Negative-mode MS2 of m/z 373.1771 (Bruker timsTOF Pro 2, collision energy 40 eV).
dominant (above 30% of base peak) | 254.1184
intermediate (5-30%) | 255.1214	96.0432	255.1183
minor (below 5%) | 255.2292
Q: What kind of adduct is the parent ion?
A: [M+HCOO]-
Q: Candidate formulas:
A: C19H24N2O3 (+0.6 ppm), C12H30ClN4O2P (-1.8 ppm), C16H28ClF3O (+2.5 ppm), C16H28N2O3S (-9.6 ppm); 37 CHNOPSFCl formulas within 10 ppm
Q: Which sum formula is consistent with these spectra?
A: C19H24N2O3
Q: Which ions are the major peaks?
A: 254.1184 C16H16NO2-
Q: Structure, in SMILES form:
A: CNC(=O)CC1(O)CCCN(C(=O)c2ccc3c(c2)CCC=C3)C1
Q: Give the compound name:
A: 2-[1-(7,8-dihydronaphthalene-2-carbonyl)-3-hydroxypiperidin-3-yl]-N-methylacetamide
